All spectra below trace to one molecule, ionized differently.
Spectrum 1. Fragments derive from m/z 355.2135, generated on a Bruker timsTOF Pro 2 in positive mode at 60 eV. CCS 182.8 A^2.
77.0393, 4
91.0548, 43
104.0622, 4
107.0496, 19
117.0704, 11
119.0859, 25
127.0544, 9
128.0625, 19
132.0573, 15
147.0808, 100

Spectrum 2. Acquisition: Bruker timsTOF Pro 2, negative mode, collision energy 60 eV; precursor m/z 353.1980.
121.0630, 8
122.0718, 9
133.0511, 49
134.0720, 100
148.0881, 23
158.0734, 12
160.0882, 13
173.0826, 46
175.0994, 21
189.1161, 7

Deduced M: 354.2062 from 355.2135 as [M+H]+; 354.2053 from 353.1980 as [M-H]-.
FORMULA: C20H26N4O2
FRAGMENTS: from the [M+H]+ precursor, 147.0808 C10H11O+, 128.0625 C10H8+, 119.0859 C9H11+, 107.0496 C7H7O+, 91.0548 C7H7+
SMILES: COC1CC(c2nc(C3CC3)n[nH]2)N(CCc2ccc3c(c2)CCO3)C1
